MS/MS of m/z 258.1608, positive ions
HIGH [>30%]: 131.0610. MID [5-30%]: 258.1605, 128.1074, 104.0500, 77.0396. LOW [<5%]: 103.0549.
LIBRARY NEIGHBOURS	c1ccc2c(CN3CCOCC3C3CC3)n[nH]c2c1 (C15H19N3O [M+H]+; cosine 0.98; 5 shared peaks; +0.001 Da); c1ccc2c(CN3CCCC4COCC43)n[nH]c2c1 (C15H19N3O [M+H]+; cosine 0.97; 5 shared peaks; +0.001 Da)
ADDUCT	[M+H]+
FORMULA	C15H19N3O
PRECURSOR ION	C15H20N3O+
FRAGMENTS	131.0610 C8H7N2+, 128.1074 C7H14NO+, 77.0396 C6H5+
DIAGNOSTIC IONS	77.0396 = phenyl
SMILES	c1ccc2[nH]nc(CN3CCOCC34CCC4)c2c1
INSTRUMENT	Bruker timsTOF Pro 2
COLLISION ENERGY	stepped 20/40/60 eV
CCS	160.7
